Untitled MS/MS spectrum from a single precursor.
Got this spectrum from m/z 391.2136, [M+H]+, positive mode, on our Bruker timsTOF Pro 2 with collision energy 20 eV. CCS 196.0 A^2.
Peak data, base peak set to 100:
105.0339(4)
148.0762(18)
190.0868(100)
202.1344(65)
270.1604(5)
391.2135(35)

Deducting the [M+H]+ adduct from the precursor gives 391.2136 - 1.0073 = 390.2063 Da.
Taking C23H26N4O2 from the 76 candidates at 10 ppm (+1.9 ppm error, RDBE 13).
Given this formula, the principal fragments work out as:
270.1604 C16H20N3O+, loss of C7H7NO
202.1344 C12H16N3+, loss of C11H11NO2
190.0868 C11H12NO2+, loss of C12H15N3
148.0762 C9H10NO+, loss of C14H17N3O
105.0339 C7H5O+, loss of C16H22N4O; benzoyl
The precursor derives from N-(4-{4-[(4-cyanophenyl)methyl]piperazin-1-yl}-4-oxobutan-2-yl)benzamide (C23H26N4O2), SMILES CC(CC(=O)N1CCN(Cc2ccc(C#N)cc2)CC1)NC(=O)c1ccccc1.
